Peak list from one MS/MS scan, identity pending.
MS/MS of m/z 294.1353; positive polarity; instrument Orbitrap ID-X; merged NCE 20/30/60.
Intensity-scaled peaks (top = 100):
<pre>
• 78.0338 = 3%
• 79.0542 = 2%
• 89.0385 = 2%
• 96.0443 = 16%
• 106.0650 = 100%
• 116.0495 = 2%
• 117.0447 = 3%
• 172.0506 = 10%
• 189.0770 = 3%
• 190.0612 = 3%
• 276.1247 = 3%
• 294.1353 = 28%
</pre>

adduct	[M+H]+
formula	C16H15N5O
smiles	CC(NC(=O)c1cnn(-c2ccccc2)n1)c1ccccn1
